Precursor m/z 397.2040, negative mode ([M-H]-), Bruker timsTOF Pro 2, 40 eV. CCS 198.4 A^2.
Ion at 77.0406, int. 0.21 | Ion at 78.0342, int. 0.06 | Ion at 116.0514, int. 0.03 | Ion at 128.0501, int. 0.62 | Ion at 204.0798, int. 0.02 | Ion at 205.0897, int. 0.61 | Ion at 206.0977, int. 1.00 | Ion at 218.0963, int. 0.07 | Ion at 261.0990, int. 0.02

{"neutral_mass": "398.2107", "candidate_formulas": "C25H26N4O (+1.5 ppm), C15H24F2N10O (+2.5 ppm), C24H31ClN2O (-3.1 ppm), C16H32ClFN4O4 (+4.2 ppm), C11H27FN10O5 (-9.3 ppm); 70 CHNOPSFCl formulas within 10 ppm", "formula": "C25H26N4O", "rdbe": "15", "smiles": "CCN(Cc1ccncc1)C(=O)NCC(c1ccccc1)c1c[nH]c2ccccc12"}
